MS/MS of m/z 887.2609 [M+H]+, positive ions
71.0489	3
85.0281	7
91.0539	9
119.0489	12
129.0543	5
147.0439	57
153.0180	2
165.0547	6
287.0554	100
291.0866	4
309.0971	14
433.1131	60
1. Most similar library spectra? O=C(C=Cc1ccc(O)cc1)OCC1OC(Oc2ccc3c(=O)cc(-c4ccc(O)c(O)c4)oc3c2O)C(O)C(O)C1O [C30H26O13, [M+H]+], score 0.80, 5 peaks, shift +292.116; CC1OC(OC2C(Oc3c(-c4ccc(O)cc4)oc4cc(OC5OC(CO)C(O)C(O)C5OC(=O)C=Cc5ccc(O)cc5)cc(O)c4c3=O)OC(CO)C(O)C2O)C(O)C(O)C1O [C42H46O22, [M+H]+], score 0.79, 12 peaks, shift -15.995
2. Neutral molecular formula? C42H46O21
3. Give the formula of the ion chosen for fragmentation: C42H47O21+
4. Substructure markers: 153.0180 = flavonoid A-ring RDA ion (1,3A+), 147.0439 = coumaroyl acylium, 91.0539 = benzyl/tropylium
5. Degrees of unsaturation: 20
6. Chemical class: Flavonoids / Flavonoid glycosides
7. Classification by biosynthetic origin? Shikimates and Phenylpropanoids > Flavonoids > Flavonols
8. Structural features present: ester, phenol, alcohol, glycoside, benzene ring
9. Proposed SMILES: CC1OC(OCC2OC(Oc3c(-c4ccc(O)cc4)oc4cc(OC5OC(C)C(O)C(O)C5O)cc(O)c4c3=O)C(O)C(O)C2OC(=O)C=Cc2ccc(O)cc2)C(O)C(O)C1O
10. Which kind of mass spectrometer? Orbitrap ID-X
11. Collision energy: NCE 15/20/60 merged
